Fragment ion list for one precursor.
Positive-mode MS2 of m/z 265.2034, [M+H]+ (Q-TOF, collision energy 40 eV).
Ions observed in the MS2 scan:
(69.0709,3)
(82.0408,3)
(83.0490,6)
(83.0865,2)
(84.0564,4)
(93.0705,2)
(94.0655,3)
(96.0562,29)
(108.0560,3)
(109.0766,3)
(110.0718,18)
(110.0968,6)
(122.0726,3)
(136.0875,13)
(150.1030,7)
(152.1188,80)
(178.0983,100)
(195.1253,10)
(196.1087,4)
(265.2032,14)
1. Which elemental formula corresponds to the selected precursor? C14H25N4O+
2. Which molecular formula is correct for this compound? C14H24N4O
3. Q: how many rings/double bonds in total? 5
4. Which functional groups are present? amide
5. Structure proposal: CCC(CC)NC(=O)c1nnc2n1CC(C)(C)CC2
6. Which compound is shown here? 6,6-dimethyl-N-(pentan-3-yl)-5H,6H,7H,8H-[1,2,4]triazolo[4,3-a]pyridine-3-carboxamide
